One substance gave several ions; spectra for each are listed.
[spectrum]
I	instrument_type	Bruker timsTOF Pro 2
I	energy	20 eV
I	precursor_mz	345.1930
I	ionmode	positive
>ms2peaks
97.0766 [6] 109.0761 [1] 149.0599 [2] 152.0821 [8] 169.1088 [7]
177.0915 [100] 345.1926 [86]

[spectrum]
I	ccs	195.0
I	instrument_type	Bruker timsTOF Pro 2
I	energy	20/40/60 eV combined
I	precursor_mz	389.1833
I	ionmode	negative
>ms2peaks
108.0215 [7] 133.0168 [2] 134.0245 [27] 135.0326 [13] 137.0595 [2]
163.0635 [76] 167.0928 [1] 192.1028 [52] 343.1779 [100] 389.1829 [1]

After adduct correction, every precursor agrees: 344.1857 from 345.1930 as [M+H]+; 344.1851 from 389.1833 as [M+HCOO]-.
Question: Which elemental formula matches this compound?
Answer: C18H24N4O3
Question: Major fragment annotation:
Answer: from the [M+HCOO]- precursor, 343.1779 C18H23N4O3-; 192.1028 C11H14NO2-; 163.0635 C7H7N4O-
Question: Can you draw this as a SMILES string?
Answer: CCOc1ccc2c(c1)C(NC(=O)NCc1cc(C)nn1C)CCO2
